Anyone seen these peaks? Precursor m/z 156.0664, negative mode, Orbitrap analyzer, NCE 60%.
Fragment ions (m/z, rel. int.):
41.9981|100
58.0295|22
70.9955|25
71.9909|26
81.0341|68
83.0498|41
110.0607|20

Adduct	[M-H]-
Neutral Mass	157.0739
Precursor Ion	C7H10NO3-
Fragments	110.0607 C6H8NO-, 83.0498 C5H7O-, 81.0341 C5H5O-, 58.0295 C2H4NO-, 41.9981 CNO-
Neutral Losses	CH2O2 (formic acid (or H2O + CO)) to 110.0607, C2H5NO2 (glycine) to 81.0341
Diagnostic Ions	41.9981 = cyanate
Formula	C7H11NO3
Rdbe	3
Groups	carboxylic acid; lactam
Smiles	O=C1CCCCC(C(=O)O)N1
Name	7-oxoazepane-2-carboxylic acid
